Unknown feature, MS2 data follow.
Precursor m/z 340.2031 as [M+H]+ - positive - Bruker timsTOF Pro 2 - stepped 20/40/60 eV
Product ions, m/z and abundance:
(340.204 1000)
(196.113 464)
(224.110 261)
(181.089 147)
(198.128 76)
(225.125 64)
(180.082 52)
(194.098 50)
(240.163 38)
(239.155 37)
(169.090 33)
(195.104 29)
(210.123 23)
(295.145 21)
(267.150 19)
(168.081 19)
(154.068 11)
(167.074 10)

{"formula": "C20H25N3O2", "smiles": "Cc1ccc2nc3c(c(C(=O)N(C)CC(=O)N(C)C)c2c1)CCCC3"}
